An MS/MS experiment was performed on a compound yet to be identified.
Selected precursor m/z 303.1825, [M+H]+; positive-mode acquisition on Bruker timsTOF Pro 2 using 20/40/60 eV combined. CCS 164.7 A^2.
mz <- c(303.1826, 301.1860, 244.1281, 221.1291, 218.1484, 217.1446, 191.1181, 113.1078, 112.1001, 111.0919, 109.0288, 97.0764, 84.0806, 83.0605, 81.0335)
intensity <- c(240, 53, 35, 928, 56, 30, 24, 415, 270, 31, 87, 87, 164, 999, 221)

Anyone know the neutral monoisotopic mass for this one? 302.1743. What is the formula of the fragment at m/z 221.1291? C12H17N2O2+. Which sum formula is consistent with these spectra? C16H22N4O2. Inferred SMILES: O=C(Cc1ccoc1)N1CCN(CC)C(c2nccn2C)C1. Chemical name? 1-[4-ethyl-3-(1-methyl-1H-imidazol-2-yl)piperazin-1-yl]-2-(furan-3-yl)ethan-1-one.
